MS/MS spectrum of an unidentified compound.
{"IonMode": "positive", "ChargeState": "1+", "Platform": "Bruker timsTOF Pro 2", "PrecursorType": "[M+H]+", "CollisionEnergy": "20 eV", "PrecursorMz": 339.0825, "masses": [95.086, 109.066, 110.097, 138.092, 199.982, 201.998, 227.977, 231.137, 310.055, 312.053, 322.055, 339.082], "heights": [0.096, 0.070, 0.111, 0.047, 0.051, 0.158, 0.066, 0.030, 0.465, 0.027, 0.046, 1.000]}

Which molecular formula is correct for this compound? C14H19BrN4O
Structure, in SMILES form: O=C(C1NCC12CCCC2)N1CCn2ncc(Br)c2C1
